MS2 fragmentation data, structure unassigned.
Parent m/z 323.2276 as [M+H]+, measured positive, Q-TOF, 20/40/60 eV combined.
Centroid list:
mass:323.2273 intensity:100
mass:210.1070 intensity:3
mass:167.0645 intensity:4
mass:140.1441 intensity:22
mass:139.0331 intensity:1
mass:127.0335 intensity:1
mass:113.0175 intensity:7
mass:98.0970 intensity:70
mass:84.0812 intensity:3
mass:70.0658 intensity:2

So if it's [M+H]+, the molecule itself is 323.2276 - 1.0073 = 322.2203 Da.
Only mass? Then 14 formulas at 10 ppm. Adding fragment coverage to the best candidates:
C17H30N4S +3.7 ppm, 100%
C13H30N4O5 -4.0 ppm, 86%
C16H32ClFN2O +5.0 ppm, 93%
C19H28F2N2 -5.4 ppm, 86%
C14H34N4S2 -6.7 ppm, 86%
Most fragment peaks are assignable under C17H30N4S, so it is kept (+3.7 ppm, RDBE 5).
Taking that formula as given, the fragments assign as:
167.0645 C8H11N2S+, loss of C9H20N2
140.1441 C9H18N+, loss of C8H13N3S
113.0175 C4H5N2S+, loss of C13H26N2
98.0970 C6H12N+, loss of C11H19N3S
84.0812 C5H10N+, loss of C12H21N3S; tetrahydropyridinium (piperidine type)
Structural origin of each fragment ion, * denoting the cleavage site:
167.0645 *C1CCN(c2nccs2)CC1
140.1441 *C(C)CC1CCCCN1C
98.0970 *C1CCCCN1C
Identified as N-[1-(1-methylpiperidin-2-yl)propan-2-yl]-1-(1,3-thiazol-2-yl)piperidin-4-amine (C17H30N4S); SMILES: CC(CC1CCCCN1C)NC1CCN(c2nccs2)CC1
